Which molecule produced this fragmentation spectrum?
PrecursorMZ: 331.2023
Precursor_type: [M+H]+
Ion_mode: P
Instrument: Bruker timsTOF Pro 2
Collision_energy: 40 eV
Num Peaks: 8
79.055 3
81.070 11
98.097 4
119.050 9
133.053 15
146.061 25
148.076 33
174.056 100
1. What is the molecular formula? C19H26N2O3
2. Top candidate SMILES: COc1ccc2[nH]c(C(=O)NC3CCC(OC(C)C)CC3)cc2c1
